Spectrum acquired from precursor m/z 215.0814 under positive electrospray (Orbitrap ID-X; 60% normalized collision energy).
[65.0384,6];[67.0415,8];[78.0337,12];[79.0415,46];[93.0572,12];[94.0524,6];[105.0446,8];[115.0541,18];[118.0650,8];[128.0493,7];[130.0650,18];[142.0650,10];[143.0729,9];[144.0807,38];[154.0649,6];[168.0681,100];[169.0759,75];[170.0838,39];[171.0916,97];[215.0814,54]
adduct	[M+H]+
formula	C12H10N2O2
fragments	171.0916 C11H11N2+, 169.0759 C11H9N2+, 168.0681 C11H8N2+
smiles	O=C(O)c1cccc(Nc2ccncc2)c1
